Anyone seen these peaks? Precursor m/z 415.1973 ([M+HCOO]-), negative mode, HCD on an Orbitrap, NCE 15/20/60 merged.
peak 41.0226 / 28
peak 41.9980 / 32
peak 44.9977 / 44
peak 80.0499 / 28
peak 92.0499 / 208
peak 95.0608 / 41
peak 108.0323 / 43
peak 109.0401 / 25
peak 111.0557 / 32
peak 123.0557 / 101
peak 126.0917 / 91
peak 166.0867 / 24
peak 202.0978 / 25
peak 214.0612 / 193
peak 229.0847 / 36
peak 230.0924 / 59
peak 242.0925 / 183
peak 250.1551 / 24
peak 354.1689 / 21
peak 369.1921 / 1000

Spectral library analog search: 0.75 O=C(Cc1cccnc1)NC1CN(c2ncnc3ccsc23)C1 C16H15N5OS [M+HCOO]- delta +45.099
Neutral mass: 370.2005
Possible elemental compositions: C17H30ClF3N2O (-2.1 ppm), C18H28F2N4S (-3.2 ppm), C20H26N4O3 (-3.8 ppm), C12H27FN6O6 (+4.0 ppm); 30 CHNOPSFCl formulas within 5 ppm
Molecular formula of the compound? C20H26N4O3
For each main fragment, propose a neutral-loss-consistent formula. 369.1921 C20H25N4O3-, 242.0925 C13H12N3O2-, 214.0612 C11H8N3O2-, 123.0557 C6H7N2O-, 92.0499 C6H6N-
Enter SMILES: Cc1c(NC(=O)CNC(=O)C2CCCCC2)c(=O)n(-c2ccccc2)n1C
